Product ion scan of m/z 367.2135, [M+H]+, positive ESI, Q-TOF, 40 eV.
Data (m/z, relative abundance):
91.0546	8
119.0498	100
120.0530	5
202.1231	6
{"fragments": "202.1231 C13H16NO+, 119.0498 C8H7O+, 91.0546 C7H7+", "formula": "C21H26N4O2", "smiles": "Cc1cc(CNC(=O)C2CCCCN2C(=O)c2ccccc2C)nc(C)n1"}
